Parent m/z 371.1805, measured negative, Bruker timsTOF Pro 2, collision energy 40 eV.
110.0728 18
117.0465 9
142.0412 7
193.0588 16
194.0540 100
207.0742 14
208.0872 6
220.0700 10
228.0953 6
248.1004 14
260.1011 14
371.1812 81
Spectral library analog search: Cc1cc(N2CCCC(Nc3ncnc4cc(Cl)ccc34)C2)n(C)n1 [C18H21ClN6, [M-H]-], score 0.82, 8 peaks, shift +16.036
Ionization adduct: [M-H]-
Elemental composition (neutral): C19H22F2N6
Give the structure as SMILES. Cc1cc(N2CCCC(Nc3nc(C(F)F)nc4ccccc34)C2)n(C)n1
